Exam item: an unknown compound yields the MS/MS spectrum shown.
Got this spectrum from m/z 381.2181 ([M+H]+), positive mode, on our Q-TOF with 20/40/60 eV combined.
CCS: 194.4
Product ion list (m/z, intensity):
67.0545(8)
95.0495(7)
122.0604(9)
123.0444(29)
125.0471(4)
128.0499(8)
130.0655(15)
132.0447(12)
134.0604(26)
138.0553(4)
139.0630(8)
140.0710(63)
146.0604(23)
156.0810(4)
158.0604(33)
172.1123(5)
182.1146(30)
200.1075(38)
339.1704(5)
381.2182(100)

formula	C23H28N2O3
groups	lactam; methoxy; aniline nitrogen; benzene ring
smiles	COc1ccc(OC(C)C)c(NC2CCC3(CC2)C(=O)Nc2ccccc23)c1
